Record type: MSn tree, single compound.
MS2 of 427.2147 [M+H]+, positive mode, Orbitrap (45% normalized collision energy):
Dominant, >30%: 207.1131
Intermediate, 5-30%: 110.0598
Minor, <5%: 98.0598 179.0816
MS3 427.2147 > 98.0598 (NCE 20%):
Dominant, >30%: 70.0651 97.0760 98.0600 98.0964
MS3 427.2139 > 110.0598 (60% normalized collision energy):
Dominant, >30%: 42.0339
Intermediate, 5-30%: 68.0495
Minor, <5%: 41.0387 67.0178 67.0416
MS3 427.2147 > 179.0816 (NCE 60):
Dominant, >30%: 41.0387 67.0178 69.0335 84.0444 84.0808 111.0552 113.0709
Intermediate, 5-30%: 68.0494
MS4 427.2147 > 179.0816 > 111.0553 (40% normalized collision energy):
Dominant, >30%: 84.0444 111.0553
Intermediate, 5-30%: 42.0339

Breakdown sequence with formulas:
C23H28FN4O3+ -(C14H17FN2O)-> C9H11N2O2+ -(C4H4O)-> C5H7N2O+
Formula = C23H27FN4O3
Smiles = Cc1nc2n(c(=O)c1CCN1CCC(c3noc4cc(F)ccc34)CC1)CCCC2O
Name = Paliperidone
